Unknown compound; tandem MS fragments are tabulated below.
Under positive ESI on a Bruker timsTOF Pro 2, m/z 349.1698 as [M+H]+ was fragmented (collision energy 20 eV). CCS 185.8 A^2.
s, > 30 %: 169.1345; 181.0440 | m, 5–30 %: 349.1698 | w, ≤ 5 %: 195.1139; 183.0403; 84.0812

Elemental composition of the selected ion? C17H25N4O2S+. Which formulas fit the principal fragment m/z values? 181.0440 C8H9N2OS+, 169.1345 C9H17N2O+. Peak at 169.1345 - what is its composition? C9H17N2O+. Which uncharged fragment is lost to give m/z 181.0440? C9H16N2O. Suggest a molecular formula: C17H24N4O2S. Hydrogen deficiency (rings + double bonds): 8. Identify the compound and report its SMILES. N(C(=O)N1CCCC(N2CCCC2=O)C1)c1ccc(SCC)nc1. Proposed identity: N-[6-(ethylsulfanyl)pyridin-3-yl]-3-(2-oxopyrrolidin-1-yl)piperidine-1-carboxamide.
